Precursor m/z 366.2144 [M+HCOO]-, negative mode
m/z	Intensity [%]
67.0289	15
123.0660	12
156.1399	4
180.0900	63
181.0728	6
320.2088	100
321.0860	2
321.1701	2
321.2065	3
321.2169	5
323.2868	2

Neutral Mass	321.2165
Formula	C16H27N5O2
Rdbe	6
Smiles	CCCCC(CC)CC(=O)NCc1nnc2n1CCN(C)C2=O
Instrument	Bruker timsTOF Pro 2
Collision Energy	40 eV
Ccs	191.1
